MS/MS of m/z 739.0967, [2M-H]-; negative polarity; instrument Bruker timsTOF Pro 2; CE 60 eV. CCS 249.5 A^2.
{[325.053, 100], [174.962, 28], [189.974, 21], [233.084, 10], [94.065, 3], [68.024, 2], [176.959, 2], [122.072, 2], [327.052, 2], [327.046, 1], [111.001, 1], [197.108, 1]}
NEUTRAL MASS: 370.0503
FORMULA: C14H15ClN4O4S
GROUPS: carboxylic acid; sulfonamide; benzene ring; piperidine; aryl chloride
SMILES: O=C(O)c1ccc(Cl)cc1S(=O)(=O)N1CCCC(n2ccnn2)C1
NAME: 4-chloro-2-{[3-(1H-1,2,3-triazol-1-yl)piperidin-1-yl]sulfonyl}benzoic acid
